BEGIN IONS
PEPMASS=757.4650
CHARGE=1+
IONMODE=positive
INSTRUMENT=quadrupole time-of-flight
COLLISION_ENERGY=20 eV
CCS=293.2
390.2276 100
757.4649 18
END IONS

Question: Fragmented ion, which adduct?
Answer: [2M+Na]+
Question: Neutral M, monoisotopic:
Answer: 367.2372
Question: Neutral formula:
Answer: C21H29N5O
